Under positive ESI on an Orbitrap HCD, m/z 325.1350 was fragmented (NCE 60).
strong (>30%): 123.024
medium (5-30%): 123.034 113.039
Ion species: [M+H]+
Formula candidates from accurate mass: C10H19F2N6O2P (+0.6 ppm), C13H22ClF5O (-0.6 ppm), C19H17FN2O2 (+1.0 ppm), C9H18F2N8OS (-4.7 ppm); 27 CHNOPSFCl formulas within 5 ppm
What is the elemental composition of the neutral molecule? C19H17FN2O2
Annotated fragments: 123.024 C7H4FO+
Resolved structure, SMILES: O=C(c1ccc(F)cc1)N1CCC(c2nc3ccccc3o2)CC1
